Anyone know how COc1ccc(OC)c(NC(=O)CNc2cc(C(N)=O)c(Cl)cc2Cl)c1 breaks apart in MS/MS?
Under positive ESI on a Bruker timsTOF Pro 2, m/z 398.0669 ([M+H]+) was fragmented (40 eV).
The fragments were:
[139.063,74%]
[154.087,100%] C8H12NO2+
[182.001,44%]
[216.994,68%] C8H7Cl2N2O+
